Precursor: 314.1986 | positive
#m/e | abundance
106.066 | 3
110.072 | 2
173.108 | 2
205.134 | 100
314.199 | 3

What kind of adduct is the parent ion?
[M+H]+
State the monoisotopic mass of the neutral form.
313.1903
Formula:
C17H23N5O
Report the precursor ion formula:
C17H24N5O+
Molecular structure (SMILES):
COC1CC(c2nnc3n2CCC3)N(Cc2cccnc2C)C1
Name:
3-{[(2S,4R)-4-methoxy-2-{5H,6H,7H-pyrrolo[2,1-c][1,2,4]triazol-3-yl}pyrrolidin-1-yl]methyl}-2-methylpyridine
Instrument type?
Bruker timsTOF Pro 2
CE:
20 eV
CCS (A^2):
168.8
